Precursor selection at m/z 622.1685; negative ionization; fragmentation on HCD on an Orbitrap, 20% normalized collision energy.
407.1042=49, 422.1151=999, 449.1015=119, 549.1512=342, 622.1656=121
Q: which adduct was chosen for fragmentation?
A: [M-H]-
Q: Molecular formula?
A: C29H27F2N7O5S
Q: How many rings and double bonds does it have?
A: 19
Q: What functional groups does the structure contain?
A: methoxy; tertiary amine; urea; benzene ring; thiophene; pyrimidine; aryl fluoride
Q: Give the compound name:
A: Relugolix
Q: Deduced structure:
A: CONC(=O)Nc1ccc(-c2sc3c(c2CN(C)C)c(=O)n(-c2ccc(OC)nn2)c(=O)n3Cc2c(F)cccc2F)cc1
